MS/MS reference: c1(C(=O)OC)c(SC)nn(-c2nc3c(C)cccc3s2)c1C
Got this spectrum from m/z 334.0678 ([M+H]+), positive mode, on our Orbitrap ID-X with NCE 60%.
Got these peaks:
(302.042, 37)[C14H12N3OS2+]  (254.038, 32)[C13H8N3OS+]  (227.051, 57)  (226.043, 37)[C12H8N3S+]  (217.997, 44)  (215.027, 31)  (191.027, 24)  (189.048, 65)  (163.045, 32)  (150.037, 26)[C8H8NS+]  (100.021, 29)  (74.990, 100)
